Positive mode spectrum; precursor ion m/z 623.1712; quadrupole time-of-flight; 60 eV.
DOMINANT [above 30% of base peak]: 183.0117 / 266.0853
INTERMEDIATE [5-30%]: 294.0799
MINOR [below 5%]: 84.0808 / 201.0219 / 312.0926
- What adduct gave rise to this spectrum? [2M+H]+
- What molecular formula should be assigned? C14H17NO5S
- Identify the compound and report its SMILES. CS(=O)(=O)c1cccc(C(=O)N2CCCC(C(=O)O)C2)c1
